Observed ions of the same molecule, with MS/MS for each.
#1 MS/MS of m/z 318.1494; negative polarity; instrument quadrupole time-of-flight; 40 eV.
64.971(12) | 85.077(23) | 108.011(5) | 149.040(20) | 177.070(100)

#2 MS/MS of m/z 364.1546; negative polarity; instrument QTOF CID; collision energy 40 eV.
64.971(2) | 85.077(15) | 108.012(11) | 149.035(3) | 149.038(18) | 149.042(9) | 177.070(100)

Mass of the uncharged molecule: 319.1567 from 318.1494 as [M-H]-, 319.1564 from 364.1546 as [M+HCOO]-.
State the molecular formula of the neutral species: C13H25N3O4S. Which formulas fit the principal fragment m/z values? from the [M-H]- precursor, 177.070 C6H13N2O2S-, 108.011 C2H6NO2S-, 85.077 C4H9N2-, 64.971 HO2S-. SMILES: CCS(=O)(=O)N1CCN(C(=O)NC2CCCOCC2)CC1.
